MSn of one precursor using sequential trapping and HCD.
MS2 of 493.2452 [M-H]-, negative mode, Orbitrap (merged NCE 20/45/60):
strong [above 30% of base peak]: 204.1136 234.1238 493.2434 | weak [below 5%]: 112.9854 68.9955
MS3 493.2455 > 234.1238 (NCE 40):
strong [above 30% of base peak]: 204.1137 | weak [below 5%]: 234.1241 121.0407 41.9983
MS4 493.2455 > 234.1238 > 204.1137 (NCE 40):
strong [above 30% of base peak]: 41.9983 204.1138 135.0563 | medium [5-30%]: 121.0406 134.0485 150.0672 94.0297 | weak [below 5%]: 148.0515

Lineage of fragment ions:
C27H33N4O5- -(C15H17NO3)-> C12H16N3O2- -(CH2O)-> C11H14N3O-
1. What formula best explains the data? C27H34N4O5
2. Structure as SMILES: COc1ccc(C(=O)C2CCN(CC(=O)N(Cc3nc4c(c(=O)[nH]3)COCC4)CC3CC3)CC2)cc1
3. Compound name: NVP-TNKS656
